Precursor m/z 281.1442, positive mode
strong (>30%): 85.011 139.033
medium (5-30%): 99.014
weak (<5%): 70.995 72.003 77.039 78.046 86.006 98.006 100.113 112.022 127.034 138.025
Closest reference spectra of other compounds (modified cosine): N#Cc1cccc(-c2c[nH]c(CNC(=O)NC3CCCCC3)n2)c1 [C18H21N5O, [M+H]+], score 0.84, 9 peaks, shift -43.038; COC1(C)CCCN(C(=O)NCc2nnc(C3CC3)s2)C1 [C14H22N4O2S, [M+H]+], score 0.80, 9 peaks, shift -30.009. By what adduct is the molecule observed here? [M+H]+. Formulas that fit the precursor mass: C14H26Cl2O (+3.0 ppm), C13H20N4OS (+4.1 ppm), C10H18F2N4O3 (+7.9 ppm), C17H22ClF (-8.9 ppm), C10H16N8O2 (-9.6 ppm); 19 CHNOPSFCl formulas within 10 ppm. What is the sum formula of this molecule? C13H20N4OS. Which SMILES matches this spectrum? CCC1(C)CN(C(=O)NCc2nnc(C3CC3)s2)C1. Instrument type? Bruker timsTOF Pro 2. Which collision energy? 60 eV.
